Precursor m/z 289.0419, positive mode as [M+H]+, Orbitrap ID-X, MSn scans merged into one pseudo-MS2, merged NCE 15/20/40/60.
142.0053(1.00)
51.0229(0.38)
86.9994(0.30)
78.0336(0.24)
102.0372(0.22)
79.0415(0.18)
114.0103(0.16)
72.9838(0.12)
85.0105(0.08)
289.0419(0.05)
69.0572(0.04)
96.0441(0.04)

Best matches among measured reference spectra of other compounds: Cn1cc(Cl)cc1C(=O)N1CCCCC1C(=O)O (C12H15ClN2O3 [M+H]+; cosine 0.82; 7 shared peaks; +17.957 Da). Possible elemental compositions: C16H10ClFO2 (-2.5 ppm), C8H16O7S2 (+3.1 ppm), C8H7F2N6O2P (+3.5 ppm), C11H13ClN2O3S (+3.8 ppm), C9H10ClFN6S (-4.9 ppm); 33 CHNOPSFCl formulas within 5 ppm. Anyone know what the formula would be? C11H13ClN2O3S. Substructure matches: carboxylic acid; amide; thioether; aryl chloride. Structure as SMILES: Cn1cc(Cl)cc1C(=O)NC1(C(=O)O)CCSC1.
